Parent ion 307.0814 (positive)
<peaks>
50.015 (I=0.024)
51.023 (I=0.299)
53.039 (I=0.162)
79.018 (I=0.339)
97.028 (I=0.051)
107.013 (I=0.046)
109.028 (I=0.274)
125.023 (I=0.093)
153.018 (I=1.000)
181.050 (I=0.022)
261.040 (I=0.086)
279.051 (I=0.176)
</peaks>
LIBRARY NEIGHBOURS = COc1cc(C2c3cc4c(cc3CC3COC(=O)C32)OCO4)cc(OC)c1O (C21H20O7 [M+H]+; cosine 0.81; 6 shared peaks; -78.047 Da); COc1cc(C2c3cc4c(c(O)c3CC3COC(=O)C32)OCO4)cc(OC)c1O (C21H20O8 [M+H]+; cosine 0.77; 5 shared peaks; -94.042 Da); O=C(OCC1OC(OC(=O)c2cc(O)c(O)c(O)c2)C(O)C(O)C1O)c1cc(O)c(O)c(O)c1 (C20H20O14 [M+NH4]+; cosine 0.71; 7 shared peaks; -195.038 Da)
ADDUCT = [M+H]+
FORMULA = C15H14O7
PRECURSOR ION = C15H15O7+
FRAGMENTS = 279.051 C13H11O7+; 153.018 C7H5O4+; 109.028 C6H5O2+; 79.018 C5H3O+; 51.023 C4H3+
NEUTRAL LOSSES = C2H4 (ethylene) to 279.051
RDBE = 9
GROUPS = ester, ketone, phenol, benzene ring, furan
SMILES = CCOC(=O)c1ccc(CC(=O)c2ccc(O)c(O)c2O)o1
INSTRUMENT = Orbitrap ID-X, MSn scans merged into one pseudo-MS2
COLLISION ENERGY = stepped or merged NCE 15/20/40/60
